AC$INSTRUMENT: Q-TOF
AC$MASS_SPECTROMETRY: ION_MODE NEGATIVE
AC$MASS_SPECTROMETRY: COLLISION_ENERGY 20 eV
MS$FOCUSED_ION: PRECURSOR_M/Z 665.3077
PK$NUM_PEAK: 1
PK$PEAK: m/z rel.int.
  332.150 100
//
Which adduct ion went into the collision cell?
[2M-H]-
Mass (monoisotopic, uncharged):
333.1576
Formula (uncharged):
C18H23NO5
Precursor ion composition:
C36H45N2O10-
